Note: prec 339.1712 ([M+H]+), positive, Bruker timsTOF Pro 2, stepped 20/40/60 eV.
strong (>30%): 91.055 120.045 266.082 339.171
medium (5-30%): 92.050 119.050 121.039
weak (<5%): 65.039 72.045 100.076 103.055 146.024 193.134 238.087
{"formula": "C20H22N2O3", "smiles": "c12ccccc1OC(C(=O)Nc1ccc(C(=O)N(CC)CC)cc1)C2"}
